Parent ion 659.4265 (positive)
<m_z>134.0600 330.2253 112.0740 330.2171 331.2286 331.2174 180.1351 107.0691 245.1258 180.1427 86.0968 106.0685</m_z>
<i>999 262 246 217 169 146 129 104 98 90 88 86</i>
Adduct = [2M+H]+
Formula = C19H27N3O2
Fragments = 86.0968 C5H12N+
Smiles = c1ccncc1C(C)C(=O)NC1CCC(C(=O)N2CCCCC2)C1
Name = N-[(1S,3R)-3-(piperidine-1-carbonyl)cyclopentyl]-2-(pyridin-3-yl)propanamide
Instrument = Bruker timsTOF Pro 2
Collision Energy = 60 eV
Ccs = 277.8
